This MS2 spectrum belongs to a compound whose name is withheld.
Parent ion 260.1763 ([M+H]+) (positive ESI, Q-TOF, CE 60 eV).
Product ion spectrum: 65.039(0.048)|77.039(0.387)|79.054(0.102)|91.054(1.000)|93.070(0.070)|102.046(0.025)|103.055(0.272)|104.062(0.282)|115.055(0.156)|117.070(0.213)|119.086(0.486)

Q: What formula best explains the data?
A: C15H21N3O
Q: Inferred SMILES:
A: C(C)CCc1nnc(NCc2c(C)cccc2C)o1
